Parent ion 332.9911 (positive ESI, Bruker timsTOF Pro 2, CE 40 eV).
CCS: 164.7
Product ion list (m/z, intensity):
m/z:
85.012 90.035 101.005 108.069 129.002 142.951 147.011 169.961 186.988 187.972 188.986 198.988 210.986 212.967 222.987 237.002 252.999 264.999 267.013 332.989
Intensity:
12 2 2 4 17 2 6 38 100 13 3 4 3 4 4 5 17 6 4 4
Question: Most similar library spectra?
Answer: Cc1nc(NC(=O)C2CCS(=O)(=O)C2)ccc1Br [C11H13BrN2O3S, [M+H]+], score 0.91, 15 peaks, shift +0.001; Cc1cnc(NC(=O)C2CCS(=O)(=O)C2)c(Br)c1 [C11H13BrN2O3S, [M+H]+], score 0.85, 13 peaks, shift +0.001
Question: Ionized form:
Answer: [M+H]+
Question: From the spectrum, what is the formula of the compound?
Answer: C11H13BrN2O3S
Question: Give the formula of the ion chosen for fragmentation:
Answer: C11H14BrN2O3S+
Question: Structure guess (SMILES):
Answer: Cc1cc(NC(=O)C2CCS(=O)(=O)C2)ncc1Br
